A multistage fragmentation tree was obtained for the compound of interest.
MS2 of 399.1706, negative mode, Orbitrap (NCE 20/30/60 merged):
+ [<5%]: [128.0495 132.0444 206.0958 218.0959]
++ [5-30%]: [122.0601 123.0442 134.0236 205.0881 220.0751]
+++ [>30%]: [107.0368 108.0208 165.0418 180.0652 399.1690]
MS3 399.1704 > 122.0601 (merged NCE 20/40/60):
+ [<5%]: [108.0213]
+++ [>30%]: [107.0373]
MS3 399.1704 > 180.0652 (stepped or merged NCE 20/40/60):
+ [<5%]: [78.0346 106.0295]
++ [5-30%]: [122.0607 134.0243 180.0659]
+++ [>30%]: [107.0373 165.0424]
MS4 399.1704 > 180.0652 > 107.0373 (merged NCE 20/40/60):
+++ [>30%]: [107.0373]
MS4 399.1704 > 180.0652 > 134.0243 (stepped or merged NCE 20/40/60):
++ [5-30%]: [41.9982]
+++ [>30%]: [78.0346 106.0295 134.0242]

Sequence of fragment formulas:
C25H23N2O3- -(C16H13N)-> C9H10NO3- -(C2H6O)-> C7H4NO2-
- The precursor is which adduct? [M-H]-
- Molecular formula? C25H24N2O3
- Annotation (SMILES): COc1ccc(OCC(=O)NCC(c2ccccc2)c2c[nH]c3ccccc23)cc1
